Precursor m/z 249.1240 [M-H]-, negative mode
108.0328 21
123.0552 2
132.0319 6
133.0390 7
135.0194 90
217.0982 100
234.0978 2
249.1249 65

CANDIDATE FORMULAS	C11H20F2N2S (-1.0 ppm), C8H19ClN6O (+1.6 ppm), C13H18N2O3 (-1.9 ppm), C7H19N6O2P (+2.3 ppm), C11H23O4P (-8.5 ppm); 10 CHNOPSFCl formulas within 10 ppm
FORMULA	C13H18N2O3
PRECURSOR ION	C13H17N2O3-
FRAGMENTS	217.0982 C12H13N2O2-; 135.0194 C6H3N2O2-; 133.0390 C7H5N2O-; 132.0319 C7H4N2O-; 108.0328 C5H4N2O-
SMILES	COc1ccncc1NC(=O)CCC1CCOC1
INSTRUMENT	Bruker timsTOF Pro 2
COLLISION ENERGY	20/40/60 eV combined
